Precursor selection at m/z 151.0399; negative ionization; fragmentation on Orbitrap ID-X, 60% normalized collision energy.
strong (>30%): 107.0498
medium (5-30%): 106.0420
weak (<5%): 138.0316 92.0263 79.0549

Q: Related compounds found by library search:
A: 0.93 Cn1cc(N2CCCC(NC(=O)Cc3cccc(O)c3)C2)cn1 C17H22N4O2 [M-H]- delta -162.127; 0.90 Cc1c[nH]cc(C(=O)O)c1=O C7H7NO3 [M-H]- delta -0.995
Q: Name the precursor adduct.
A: [M-H]-
Q: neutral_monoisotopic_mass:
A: 152.0473
Q: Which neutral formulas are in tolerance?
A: C6H10F2S (+0.3 ppm), C8H8O3 (-1.1 ppm), C3H9ClN4O (+4.5 ppm)
Q: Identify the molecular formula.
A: C8H8O3
Q: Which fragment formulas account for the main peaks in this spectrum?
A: 107.0498 C7H7O-; 106.0420 C7H6O-
